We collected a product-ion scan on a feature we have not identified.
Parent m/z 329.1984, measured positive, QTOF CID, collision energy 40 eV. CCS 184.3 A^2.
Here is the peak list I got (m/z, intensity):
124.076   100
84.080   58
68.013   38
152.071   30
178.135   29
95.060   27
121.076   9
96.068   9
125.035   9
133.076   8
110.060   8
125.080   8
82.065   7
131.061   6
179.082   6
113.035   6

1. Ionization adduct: [M+H]+
2. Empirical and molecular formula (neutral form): C18H24N4O2
3. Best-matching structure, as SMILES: CCC(C)c1cc(C(=O)N2CCC(Nc3cccnc3)CC2)on1
4. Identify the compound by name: N-{1-[3-(butan-2-yl)-1,2-oxazole-5-carbonyl]piperidin-4-yl}pyridin-3-amine
